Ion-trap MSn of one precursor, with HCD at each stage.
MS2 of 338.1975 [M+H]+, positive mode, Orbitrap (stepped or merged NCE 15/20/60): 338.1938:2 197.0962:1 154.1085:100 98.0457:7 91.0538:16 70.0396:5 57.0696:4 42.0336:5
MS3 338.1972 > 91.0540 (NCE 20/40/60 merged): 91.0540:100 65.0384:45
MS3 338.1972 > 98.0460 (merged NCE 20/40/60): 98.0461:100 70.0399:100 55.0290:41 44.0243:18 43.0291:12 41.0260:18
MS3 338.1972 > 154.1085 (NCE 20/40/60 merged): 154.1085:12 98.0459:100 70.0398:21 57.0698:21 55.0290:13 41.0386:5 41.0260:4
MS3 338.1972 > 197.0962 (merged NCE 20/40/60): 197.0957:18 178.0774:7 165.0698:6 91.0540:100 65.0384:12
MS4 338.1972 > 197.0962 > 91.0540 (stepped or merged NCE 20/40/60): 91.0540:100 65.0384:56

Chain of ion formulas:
C19H24N5O+ -(C12H17N5O)-> C7H7+
C19H24N5O+ -(C17H20O)-> C2H4N5+
C19H24N5O+ -(C13H12O)-> C6H12N5+
C19H24N5O+ -(C5H11N5)-> C14H13O+ -(C7H6O)-> C7H7+
1. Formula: C19H23N5O
2. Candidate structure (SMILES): CCCCn1nnc(NCc2ccc(OCc3ccccc3)cc2)n1
